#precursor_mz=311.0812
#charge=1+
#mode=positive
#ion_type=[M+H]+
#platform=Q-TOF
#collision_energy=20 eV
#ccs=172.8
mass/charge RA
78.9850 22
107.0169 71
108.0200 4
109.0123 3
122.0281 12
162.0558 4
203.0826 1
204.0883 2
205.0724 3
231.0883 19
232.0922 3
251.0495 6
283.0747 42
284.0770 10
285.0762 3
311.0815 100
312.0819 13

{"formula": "C12H14N4O4S", "smiles": "COC(=O)c1ccc(-c2nnn(CCS(C)(=O)=O)n2)cc1"}
